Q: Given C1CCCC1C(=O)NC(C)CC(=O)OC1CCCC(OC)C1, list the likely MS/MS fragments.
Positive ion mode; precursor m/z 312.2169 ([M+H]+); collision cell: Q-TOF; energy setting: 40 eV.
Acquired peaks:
Intense [30-100%]: [81.0701 [C6H9+]]
Moderate [5-30%]: [113.0965 [C7H13O+]; 79.0546 [C6H7+]; 69.0702 [C5H9+]; 86.0604 [C4H8NO+]; 104.0708 [C4H10NO2+]; 114.0942; 97.0649 [C6H9O+]]
Faint [0-5%]: [140.1071 [C8H14NO+]; 77.0388 [C6H5+]; 182.1182 [C10H16NO2+]; 71.0491 [C4H7O+]; 69.0339 [C4H5O+]]
